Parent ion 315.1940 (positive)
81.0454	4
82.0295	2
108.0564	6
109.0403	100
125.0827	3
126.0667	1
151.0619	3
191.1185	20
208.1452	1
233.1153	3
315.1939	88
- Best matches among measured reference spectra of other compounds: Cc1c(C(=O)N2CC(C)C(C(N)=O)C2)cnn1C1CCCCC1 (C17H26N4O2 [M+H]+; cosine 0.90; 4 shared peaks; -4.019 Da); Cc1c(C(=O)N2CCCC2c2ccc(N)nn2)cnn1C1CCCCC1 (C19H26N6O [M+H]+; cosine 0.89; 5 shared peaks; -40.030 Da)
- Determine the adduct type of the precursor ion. [M+H]+
- Formula: C16H22N6O
- Precursor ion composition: C16H23N6O+
- What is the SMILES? Cc1c(C(=O)NCc2cncnc2N)cnn1C1CCCCC1
- MS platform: Bruker timsTOF Pro 2
- CE: 20/40/60 eV combined
- CCS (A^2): 188.3
